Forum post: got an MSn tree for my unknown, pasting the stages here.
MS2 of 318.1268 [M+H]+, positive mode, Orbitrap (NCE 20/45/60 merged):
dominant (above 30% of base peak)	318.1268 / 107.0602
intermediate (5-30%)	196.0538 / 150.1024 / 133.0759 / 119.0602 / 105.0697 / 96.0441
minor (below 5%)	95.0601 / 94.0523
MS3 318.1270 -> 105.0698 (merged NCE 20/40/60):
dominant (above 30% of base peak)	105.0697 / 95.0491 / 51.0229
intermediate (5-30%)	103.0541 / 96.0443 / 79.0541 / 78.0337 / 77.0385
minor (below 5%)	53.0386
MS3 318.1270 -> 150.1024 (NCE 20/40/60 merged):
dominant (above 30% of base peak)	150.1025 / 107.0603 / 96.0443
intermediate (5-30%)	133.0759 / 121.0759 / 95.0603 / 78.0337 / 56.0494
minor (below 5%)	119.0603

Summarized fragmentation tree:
C16H20N3O2S+ -(C8H11N3O2S)-> C8H9+
C16H20N3O2S+ -(C8H8O2S)-> C8H12N3+
Formula: C16H19N3O2S
Proposed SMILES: O=S(=O)(CCc1ccccc1)NC1CN(c2ccccn2)C1
Name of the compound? 2-phenyl-N-[1-(pyridin-2-yl)azetidin-3-yl]ethane-1-sulfonamide
